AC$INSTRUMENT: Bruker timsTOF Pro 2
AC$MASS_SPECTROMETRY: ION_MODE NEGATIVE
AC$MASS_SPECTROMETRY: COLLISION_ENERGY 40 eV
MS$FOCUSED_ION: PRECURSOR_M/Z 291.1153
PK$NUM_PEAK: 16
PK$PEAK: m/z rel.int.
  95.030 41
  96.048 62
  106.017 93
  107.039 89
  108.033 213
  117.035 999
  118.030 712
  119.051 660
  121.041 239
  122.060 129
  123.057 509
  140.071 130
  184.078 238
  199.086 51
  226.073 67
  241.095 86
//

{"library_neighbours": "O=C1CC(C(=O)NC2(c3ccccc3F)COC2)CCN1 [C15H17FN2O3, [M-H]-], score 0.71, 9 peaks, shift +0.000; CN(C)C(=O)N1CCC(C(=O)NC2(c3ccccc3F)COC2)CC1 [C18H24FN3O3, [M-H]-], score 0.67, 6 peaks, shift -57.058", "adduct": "[M-H]-", "formula": "C15H17FN2O3", "fragments": "123.057 C6H7N2O-, 121.041 C6H5N2O-, 119.051 C8H7O-, 117.035 C8H5O-, 108.033 C5H4N2O-", "rdbe": "8", "smiles": "CN1C(=O)CCC1C(=O)NC1(c2ccccc2F)COC1"}
